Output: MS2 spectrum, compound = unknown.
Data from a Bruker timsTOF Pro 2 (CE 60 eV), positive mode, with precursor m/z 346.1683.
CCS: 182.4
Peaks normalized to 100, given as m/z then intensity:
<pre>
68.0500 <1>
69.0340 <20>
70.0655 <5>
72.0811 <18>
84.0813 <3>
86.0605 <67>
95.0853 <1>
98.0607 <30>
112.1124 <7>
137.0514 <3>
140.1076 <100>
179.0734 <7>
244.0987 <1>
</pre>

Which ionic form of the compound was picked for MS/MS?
[M+H]+
What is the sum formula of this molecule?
C17H20FN5O2
Structure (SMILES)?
CC(C)C(C(=O)Nc1nc(-c2ccccc2F)n[nH]1)N1CCCC1=O
Give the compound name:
N-[3-(2-fluorophenyl)-1H-1,2,4-triazol-5-yl]-3-methyl-2-(2-oxopyrrolidin-1-yl)butanamide
